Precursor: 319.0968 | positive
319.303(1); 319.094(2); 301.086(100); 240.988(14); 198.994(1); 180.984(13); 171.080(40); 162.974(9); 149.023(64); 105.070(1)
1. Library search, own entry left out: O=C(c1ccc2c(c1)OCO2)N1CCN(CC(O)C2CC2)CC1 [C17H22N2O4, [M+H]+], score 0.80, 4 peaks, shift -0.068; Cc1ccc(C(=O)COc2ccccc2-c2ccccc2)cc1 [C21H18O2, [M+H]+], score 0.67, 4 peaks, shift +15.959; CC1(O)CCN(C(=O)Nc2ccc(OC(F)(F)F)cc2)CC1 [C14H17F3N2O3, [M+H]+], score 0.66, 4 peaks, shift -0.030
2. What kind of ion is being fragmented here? [M+H]+
3. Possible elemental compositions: C20H14O4 (+1.0 ppm), C14H20Cl2N2O2 (-2.1 ppm), C17H15FO5 (-2.6 ppm), C10H20FO8P (+4.8 ppm); 34 CHNOPSFCl formulas within 5 ppm
4. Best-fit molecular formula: C20H14O4
5. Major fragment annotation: 301.086 C20H13O3+; 171.080 C12H11O+; 149.023 C8H5O3+
6. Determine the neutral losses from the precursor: H2O (water) to 301.086
7. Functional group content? carboxylic acid; ketone; phenol; benzene ring
8. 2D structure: O=C(O)c1ccccc1C(=O)c1ccc(O)c(-c2ccccc2)c1
9. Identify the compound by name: Fendizoic acid
10. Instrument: Orbitrap ID-X
11. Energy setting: NCE 15
